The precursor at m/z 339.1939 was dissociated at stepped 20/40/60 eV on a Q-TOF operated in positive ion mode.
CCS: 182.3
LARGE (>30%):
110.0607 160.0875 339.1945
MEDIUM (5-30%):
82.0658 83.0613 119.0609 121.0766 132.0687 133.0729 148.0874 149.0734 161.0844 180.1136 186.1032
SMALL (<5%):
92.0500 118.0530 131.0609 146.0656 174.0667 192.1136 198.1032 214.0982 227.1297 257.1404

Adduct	[M+H]+
Formula	C18H22N6O
Smiles	Cn1c(NCC2CC(=O)N(C)C2c2nccn2C)nc2ccccc21
